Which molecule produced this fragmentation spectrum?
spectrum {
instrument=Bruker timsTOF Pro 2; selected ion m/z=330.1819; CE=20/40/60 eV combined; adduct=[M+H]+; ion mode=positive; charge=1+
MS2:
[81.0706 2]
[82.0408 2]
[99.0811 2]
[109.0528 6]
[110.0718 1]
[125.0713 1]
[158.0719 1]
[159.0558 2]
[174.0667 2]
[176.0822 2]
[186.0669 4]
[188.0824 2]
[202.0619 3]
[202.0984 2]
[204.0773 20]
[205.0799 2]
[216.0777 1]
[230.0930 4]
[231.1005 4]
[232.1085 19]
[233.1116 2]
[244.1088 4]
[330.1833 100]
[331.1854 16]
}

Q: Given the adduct [M+H]+, what is the neutral mass? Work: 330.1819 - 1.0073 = 329.1746 Da.
10 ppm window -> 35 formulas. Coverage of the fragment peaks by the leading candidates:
C18H23N3O3 +2.1 ppm, 80%
C16H28NO4P -3.0 ppm, 77%
C17H28ClNO3 -3.5 ppm, 68%
C14H27F3NO2P +4.5 ppm, 75%
C16H22F3N3O +9.5 ppm, 67%
Best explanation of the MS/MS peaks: C18H23N3O3 (+2.1 ppm, RDBE 9).
Key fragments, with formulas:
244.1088 C13H14N3O2+, loss of C5H10O
232.1085 C12H14N3O2+, loss of C6H10O
230.0930 C12H12N3O2+, loss of C6H12O
204.0773 C10H10N3O2+, loss of C8H14O
186.0669 C10H8N3O+, loss of C8H16O2
109.0528 C6H7NO+, loss of C12H17N2O2
Explained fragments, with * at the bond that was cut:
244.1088 *COc1ccc(Nc2nccn(CC)c2=O)cc1
232.1085 *Oc1ccc(Nc2nccn(CC)c2=O)cc1
230.0930 *Oc1ccc(Nc2nccn(CC)c2=O)cc1
204.0773 *Oc1ccc(Nc2nccn(*)c2=O)cc1
Assigned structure CCn1ccnc(Nc2ccc(OCC3CCOCC3)cc2)c1=O; molecular formula C18H23N3O3.
